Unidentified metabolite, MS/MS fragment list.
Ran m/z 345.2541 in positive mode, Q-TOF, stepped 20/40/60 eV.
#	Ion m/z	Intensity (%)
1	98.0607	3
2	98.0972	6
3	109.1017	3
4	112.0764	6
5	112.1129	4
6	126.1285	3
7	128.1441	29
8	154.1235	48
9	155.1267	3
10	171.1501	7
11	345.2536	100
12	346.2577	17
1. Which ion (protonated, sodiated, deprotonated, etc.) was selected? [M+H]+
2. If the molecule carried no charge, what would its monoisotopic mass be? 344.2464
3. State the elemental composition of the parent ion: C21H33N2O2+
4. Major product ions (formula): 171.1501 C9H19N2O+; 154.1235 C9H16NO+; 128.1441 C8H18N+
5. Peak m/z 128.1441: C8H18N+
6. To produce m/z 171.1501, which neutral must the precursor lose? C12H14O
7. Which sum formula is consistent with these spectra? C21H32N2O2
8. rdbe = 7
9. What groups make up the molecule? urea, benzene ring, pyrrolidine
10. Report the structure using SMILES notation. CC(C)CC1CCN(C(=O)NCC2(c3ccccc3)CCOCC2)C1
